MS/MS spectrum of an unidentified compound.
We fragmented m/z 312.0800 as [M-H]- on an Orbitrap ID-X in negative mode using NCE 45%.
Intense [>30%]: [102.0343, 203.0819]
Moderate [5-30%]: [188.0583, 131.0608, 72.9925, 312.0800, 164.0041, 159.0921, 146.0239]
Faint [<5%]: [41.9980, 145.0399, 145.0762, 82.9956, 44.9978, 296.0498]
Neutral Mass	313.0885
Precursor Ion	C16H14N3O2S-
Fragments	188.0583 C10H8N2O2-, 131.0608 C8H7N2-, 102.0343 C7H4N-
Diagnostic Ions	41.9980 = cyanate
Formula	C16H15N3O2S
Rdbe	11
Groups	amide; aniline nitrogen; benzene ring; thiophene
Smiles	c1(N(C)C)ccc(C(=O)Nc2cc(-c3cccs3)no2)cc1
Name	4-(DIMETHYLAMINO)-N-[3-(THIOPHEN-2-YL)-1,2-OXAZOL-5-YL]BENZAMIDE
